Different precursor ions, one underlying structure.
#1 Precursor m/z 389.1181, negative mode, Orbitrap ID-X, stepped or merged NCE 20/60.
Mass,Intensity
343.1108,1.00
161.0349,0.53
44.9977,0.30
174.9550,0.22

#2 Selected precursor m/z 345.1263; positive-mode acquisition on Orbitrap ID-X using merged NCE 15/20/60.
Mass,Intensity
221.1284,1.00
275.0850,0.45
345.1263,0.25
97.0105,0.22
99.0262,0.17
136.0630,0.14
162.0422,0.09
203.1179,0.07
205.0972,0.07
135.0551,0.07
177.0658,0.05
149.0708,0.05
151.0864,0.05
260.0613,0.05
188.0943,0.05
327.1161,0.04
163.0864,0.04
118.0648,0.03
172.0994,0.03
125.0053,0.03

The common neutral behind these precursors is 344.1199 from 389.1181 as [M+HCOO]-, 344.1190 from 345.1263 as [M+H]+.
{"formula": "C18H20N2O3S", "fragments": "from the [M+HCOO]- precursor, 343.1108 C18H19N2O3S-, 161.0349 C8H5N2O2-", "smiles": "CN1C(=O)C(C)(C)COc2ccc(NC(=O)Cc3cccs3)cc21"}
